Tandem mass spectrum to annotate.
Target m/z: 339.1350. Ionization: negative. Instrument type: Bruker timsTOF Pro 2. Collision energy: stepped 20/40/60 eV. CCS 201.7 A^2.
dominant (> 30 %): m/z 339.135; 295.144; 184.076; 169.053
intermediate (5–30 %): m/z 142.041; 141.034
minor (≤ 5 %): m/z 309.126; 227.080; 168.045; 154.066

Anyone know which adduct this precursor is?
[M-H]-
Which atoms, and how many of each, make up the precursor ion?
C19H19N2O4-
What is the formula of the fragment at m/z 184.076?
C12H10NO-
What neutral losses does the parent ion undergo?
CO2 (carbon dioxide) to 295.144
Assigned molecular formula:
C19H20N2O4
Give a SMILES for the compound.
COc1ccc(-c2cncc(C(=O)N3CCC(C)(C(=O)O)C3)c2)cc1
